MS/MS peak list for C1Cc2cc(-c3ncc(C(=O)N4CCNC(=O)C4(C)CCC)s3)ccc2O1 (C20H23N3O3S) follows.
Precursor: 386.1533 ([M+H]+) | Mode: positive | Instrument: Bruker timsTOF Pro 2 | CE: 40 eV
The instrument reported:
97.065:12 202.033:98 204.048:48 230.028:100 247.054:8 273.070:14 300.080:11 386.154:79
